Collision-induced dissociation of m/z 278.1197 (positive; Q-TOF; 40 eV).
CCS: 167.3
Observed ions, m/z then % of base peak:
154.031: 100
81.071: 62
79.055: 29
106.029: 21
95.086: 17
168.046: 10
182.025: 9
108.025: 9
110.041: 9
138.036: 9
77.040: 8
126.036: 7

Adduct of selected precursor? [M+H]+
Possible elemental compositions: C10H20ClN5S (-1.3 ppm), C15H16FNO3 (+3.6 ppm), C12H21Cl2N3 (+4.2 ppm), C9H18F3NO5 (-4.6 ppm), C10H14F3N5O (-9.5 ppm); 21 CHNOPSFCl formulas within 10 ppm
Formula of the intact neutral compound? C15H16FNO3
SMILES: C1=C(CC(=O)Nc2cc(C(=O)O)ccc2F)CCCC1
